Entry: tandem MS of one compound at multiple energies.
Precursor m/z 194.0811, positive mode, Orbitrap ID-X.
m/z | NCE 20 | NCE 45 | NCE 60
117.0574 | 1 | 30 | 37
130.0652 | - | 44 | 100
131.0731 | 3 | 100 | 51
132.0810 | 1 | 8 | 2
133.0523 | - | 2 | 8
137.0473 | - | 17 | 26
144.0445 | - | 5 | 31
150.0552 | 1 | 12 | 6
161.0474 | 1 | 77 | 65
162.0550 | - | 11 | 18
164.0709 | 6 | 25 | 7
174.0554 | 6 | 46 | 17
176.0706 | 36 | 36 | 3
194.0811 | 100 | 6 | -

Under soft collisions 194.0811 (C10H12NO3+) leads; under hard collisions 130.0652 (C9H8N+) leads.
Adduct: [M+H]+
Fragments: 176.0706 C10H10NO2+, 164.0709 C9H10NO2+, 162.0550 C9H8NO2+, 161.0474 C9H7NO2+, 150.0552 C8H8NO2+, 144.0445 C9H6NO+, 137.0473 C7H7NO2+, 131.0731 C9H9N+
Formula: C10H11NO3
Smiles: C1CCC(c2cc(C(=O)O)ccn2)O1
